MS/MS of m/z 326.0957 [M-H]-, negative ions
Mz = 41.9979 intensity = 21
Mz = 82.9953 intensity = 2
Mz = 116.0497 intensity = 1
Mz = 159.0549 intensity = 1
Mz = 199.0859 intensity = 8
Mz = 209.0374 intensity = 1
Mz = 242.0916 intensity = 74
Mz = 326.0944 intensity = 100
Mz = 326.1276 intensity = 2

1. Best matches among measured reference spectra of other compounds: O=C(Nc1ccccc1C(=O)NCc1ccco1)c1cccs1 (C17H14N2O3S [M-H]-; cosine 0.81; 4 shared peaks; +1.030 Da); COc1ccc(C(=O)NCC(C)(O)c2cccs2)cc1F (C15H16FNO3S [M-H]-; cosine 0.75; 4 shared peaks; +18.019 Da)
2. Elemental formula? C17H17N3O2S
3. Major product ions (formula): 242.0916 C13H12N3O2-, 199.0859 C12H11N2O-, 41.9979 CNO-
4. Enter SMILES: O=C(NCCCNC(=O)c1cccs1)c1cc2ccccc2[nH]1
5. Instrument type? Orbitrap ID-X
6. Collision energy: NCE 20
